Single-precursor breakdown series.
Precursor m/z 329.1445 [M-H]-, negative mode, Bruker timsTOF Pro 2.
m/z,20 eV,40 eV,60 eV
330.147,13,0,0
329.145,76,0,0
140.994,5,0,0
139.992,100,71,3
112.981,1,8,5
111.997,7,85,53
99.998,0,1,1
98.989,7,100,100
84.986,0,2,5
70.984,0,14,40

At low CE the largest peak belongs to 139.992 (C4H2N3OS-); by high CE, 98.989 (C4H3OS-) is largest.
FRAGMENTS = 139.992 C4H2N3OS-, 111.997 C3H2N3S-, 98.989 C4H3OS-, 70.984 C2HNS-
FORMULA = C17H22N4OS
SMILES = CCC(c1ccccc1)C1CCCN1C(=O)CSc1nnc[nH]1
